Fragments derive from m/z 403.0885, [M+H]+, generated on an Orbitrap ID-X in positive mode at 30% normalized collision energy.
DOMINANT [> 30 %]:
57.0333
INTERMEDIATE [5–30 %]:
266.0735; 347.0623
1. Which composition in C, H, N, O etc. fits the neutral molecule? C20H19ClN2O3S
2. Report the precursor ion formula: C20H20ClN2O3S+
3. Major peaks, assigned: 347.0623 C17H16ClN2O2S+; 266.0735 C17H13ClN+; 57.0333 C3H5O+
4. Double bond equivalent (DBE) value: 12
5. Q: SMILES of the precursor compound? CCC(=O)c1cc(-c2ccc(Cl)cc2)n(-c2ccc(S(N)(=O)=O)cc2)c1C
